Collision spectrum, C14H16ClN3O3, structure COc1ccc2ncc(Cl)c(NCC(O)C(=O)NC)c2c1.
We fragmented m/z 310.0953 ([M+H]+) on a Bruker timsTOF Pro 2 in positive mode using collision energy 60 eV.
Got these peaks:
[207.0324]=1.00
[221.0481]=0.96
[179.0371]=0.93
[178.0294]=0.78
[151.0189]=0.58
[166.0299]=0.47
[190.0296]=0.37
[194.0329]=0.27
[206.0241]=0.24
[193.0295]=0.23
[177.0221]=0.22
[179.0135]=0.20
[158.0605]=0.19
[205.0171]=0.14
[189.0219]=0.11
[163.0190]=0.11
[180.0224]=0.09
[116.0505]=0.09
[131.0608]=0.09
CCS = 168.0
